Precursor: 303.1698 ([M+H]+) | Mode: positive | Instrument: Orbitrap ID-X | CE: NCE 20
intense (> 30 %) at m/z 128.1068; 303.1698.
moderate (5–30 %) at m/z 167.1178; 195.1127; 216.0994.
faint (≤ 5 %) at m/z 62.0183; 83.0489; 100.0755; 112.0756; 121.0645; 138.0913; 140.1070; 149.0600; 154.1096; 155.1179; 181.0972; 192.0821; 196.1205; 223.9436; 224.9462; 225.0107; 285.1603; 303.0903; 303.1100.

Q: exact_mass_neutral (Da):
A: 302.1630
Q: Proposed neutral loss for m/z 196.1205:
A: C7H7O
Q: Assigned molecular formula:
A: C17H22N2O3
Q: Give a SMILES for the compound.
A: Cc1ccccc1OCC(=O)NN=C1CC(=O)CC(C)(C)C1
